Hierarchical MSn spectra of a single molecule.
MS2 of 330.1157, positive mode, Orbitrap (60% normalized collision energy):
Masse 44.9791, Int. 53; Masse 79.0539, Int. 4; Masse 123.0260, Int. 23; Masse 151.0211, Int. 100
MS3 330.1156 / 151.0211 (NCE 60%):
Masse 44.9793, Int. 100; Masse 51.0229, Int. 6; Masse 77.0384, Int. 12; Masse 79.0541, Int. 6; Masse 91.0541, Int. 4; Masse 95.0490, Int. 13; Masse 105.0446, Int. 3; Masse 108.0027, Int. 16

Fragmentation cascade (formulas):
C18H20NO3S+, minus C10H13NO2 gives C8H7OS+
Give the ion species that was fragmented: [M+H]+
Q: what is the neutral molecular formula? C18H19NO3S
Annotated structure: CCC1(C)Oc2ccc(NC(=O)c3ccccc3SC)cc2O1
